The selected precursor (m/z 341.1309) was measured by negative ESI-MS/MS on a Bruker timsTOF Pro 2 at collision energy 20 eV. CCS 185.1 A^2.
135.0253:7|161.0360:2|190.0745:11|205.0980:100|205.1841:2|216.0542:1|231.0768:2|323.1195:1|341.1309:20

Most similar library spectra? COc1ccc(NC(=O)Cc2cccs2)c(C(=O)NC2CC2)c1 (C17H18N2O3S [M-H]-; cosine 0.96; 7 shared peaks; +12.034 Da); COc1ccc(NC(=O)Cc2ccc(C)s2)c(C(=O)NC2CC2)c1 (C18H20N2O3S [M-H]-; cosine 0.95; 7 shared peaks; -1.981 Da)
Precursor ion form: [M-H]-
Give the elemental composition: C19H19FN2O3
Report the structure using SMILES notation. COc1ccc(NC(=O)Cc2ccc(F)cc2)c(C(=O)NC2CC2)c1
